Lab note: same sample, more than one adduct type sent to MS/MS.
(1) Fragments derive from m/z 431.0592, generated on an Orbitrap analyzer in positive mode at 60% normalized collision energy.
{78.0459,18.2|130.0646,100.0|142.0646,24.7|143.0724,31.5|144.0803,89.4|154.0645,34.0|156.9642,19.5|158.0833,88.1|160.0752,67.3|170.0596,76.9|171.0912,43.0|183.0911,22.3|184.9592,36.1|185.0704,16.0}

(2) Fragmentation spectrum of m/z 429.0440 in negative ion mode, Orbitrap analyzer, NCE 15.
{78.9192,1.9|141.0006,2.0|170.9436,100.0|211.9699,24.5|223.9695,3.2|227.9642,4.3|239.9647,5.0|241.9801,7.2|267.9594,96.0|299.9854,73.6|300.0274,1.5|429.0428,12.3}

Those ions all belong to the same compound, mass 430.0519 from 431.0592 as [M+H]+, 430.0513 from 429.0440 as [M-H]-.
1. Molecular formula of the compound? C20H19BrN2O4
2. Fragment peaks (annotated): from the [M+H]+ precursor, 170.0596 C11H8NO+; 160.0752 C10H10NO+; 158.0833 C10H10N2+; 144.0803 C10H10N+; 130.0646 C9H8N+
3. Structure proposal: COC(=O)C(Cc1c[nH]c2ccccc12)NC(=O)COc1ccc(Br)cc1
